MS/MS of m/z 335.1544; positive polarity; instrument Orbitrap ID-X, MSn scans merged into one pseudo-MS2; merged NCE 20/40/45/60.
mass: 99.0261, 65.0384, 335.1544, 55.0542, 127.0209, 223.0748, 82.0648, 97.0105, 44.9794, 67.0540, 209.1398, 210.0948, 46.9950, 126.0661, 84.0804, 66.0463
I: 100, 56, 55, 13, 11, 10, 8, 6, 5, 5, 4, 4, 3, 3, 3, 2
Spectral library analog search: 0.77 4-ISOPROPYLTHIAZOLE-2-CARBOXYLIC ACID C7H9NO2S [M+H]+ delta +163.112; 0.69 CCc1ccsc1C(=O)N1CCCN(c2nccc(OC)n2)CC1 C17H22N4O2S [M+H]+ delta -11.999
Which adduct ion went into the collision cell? [M+H]+
Exact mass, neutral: 334.1463
Formula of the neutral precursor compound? C16H22N4O2S
Substructures: amide, thioether, piperidine
Give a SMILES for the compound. O=C(N1CCC(n2nc(C3CC3)[nH]c2=O)CC1)C12CSC(C1)C2
